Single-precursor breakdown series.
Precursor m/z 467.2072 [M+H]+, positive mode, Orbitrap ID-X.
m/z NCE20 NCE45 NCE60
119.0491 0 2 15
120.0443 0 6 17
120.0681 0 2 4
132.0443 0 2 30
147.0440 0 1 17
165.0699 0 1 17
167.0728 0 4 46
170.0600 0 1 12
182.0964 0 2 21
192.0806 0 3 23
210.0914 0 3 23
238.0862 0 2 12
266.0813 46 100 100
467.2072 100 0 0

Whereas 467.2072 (C28H27N4O3+) is the most intense fragment under gentle conditions, 266.0813 (C16H12NO3+) prevails under harsh ones.
Note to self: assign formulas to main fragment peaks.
266.0813 C16H12NO3+, 238.0862 C15H12NO2+, 210.0914 C14H12NO+, 192.0806 C14H10N+, 182.0964 C13H12N+, 170.0600 C11H8NO+, 167.0728 C12H9N+, 147.0440 C9H7O2+
Based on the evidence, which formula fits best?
C28H26N4O3
Annotated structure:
O=C(Nc1cccc(C(=O)N2CCC(c3c[nH]c4ncccc34)CC2)c1)C1Cc2ccccc2O1
